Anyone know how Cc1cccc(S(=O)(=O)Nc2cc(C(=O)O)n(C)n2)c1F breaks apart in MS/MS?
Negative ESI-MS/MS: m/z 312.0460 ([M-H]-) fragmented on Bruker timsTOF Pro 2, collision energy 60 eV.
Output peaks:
77.9657 → 999 [NO2S-] | 81.0335 → 22 | 88.0327 → 25 | 89.0396 → 162 [C7H5-] |
104.0508 → 88 | 108.0367 → 41 | 109.0468 → 78 [C7H6F-] | 120.0440 → 193 |
124.0555 → 283 | 168.0110 → 54 | 168.0171 → 51 | 188.0178 → 82 |
188.0268 → 29
